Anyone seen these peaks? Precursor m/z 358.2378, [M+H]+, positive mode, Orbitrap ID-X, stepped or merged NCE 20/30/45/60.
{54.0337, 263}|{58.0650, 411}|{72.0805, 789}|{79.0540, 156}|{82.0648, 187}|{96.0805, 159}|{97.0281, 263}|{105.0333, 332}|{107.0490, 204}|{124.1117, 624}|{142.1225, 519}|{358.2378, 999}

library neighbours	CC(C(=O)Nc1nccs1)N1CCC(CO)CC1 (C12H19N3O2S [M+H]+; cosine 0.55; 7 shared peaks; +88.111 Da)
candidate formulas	C22H31NO3 (+0.4 ppm), C17H32ClN5O (+2.8 ppm), C16H32N5O2P (+3.3 ppm), C17H31F4NO2 (+4.0 ppm), C15H28FN7O2 (+4.7 ppm); 13 CHNOPSFCl formulas within 5 ppm
formula	C22H31NO3
precursor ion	C22H32NO3+
class	Benzenoids > Benzene and substituted derivatives
smiles	CCN(CC)CC#CCOC(=O)C(O)(c1ccccc1)C1CCCCC1
name	oxybutynin
